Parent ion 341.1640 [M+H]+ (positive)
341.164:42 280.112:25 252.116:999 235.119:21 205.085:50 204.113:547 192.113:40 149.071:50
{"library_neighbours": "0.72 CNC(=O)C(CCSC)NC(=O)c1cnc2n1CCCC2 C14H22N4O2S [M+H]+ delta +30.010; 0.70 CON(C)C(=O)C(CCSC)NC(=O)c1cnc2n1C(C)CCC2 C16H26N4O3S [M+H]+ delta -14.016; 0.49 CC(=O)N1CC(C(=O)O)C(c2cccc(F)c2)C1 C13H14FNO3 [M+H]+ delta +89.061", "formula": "C15H24N4O3S", "precursor_ion": "C15H25N4O3S+", "groups": "amide, thioether, imidazole", "smiles": "CON(C)C(=O)C(CCSC)NC(=O)c1cnc2n1CCCC2", "instrument": "Orbitrap ID-X", "collision_energy": "NCE 30"}
